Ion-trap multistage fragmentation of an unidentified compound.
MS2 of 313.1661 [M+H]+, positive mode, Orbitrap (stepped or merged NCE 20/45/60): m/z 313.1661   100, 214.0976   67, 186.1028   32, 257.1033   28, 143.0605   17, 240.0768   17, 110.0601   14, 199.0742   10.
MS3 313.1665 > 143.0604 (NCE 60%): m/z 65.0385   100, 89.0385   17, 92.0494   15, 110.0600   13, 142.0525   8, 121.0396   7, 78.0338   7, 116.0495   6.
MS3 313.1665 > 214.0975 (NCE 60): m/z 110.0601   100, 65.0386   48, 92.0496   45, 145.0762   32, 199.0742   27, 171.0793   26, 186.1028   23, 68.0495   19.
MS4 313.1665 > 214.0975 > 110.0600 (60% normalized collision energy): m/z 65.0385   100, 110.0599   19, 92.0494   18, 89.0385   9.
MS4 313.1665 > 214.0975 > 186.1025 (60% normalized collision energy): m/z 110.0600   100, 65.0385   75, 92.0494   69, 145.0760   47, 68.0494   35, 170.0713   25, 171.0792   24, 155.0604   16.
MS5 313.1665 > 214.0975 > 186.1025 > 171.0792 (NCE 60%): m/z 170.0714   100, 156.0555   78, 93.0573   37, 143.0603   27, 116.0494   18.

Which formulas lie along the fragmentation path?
C17H21N4O2+ -(C5H9NO)-> C12H12N3O+ -(CO)-> C11H12N3+ -(CH3)-> C10H9N3+
Formula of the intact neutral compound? C17H20N4O2. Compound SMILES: CCC(C)NC(=O)c1cc2c(=O)n3cccc(C)c3nc2n1C.
